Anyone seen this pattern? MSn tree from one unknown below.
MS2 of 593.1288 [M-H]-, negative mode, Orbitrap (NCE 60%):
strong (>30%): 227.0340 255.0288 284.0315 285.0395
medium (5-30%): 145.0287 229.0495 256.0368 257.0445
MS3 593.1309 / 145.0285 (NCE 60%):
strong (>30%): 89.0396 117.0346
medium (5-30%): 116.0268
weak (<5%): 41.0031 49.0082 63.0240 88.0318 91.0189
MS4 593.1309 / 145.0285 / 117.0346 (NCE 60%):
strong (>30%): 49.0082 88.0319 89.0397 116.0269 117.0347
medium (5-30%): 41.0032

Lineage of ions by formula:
C30H25O13-, minus C21H20O11 gives C9H5O2-, minus CO gives C8H5O-
formula: C30H26O13
class: Phenylpropanoids and polyketides > Flavonoids > Flavonoid glycosides
np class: Shikimates and Phenylpropanoids; Flavonoids
smiles: O(c1c(-c2ccc(O)cc2)oc2cc(O)cc(O)c2c1=O)C1OC(COC(=O)C=Cc2ccc(O)cc2)C(O)C(O)C1O
name: Tiliroside
